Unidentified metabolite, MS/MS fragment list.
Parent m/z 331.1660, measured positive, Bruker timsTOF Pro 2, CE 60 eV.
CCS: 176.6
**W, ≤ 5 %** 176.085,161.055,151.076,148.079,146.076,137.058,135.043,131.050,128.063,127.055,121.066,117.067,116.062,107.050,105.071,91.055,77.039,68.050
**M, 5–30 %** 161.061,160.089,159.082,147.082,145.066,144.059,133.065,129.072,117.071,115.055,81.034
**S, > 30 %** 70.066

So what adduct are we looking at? [M+H]+. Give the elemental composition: C18H22N2O4. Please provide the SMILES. COc1ccc(C2CCCN2C(=O)NCc2ccoc2)cc1OC. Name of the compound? 2-(3,4-dimethoxyphenyl)-N-[(furan-3-yl)methyl]pyrrolidine-1-carboxamide.
